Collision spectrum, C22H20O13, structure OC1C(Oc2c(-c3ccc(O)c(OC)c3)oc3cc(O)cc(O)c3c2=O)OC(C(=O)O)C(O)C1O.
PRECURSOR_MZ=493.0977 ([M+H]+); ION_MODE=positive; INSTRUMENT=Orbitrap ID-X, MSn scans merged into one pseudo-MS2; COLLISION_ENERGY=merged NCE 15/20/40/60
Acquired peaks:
#mass | RelativeIntensity
153.018 | 13
217.050 | 7
229.049 | 7
245.045 | 6
257.044 | 4
274.047 | 9
285.039 | 7
302.042 | 20
317.066 | 100
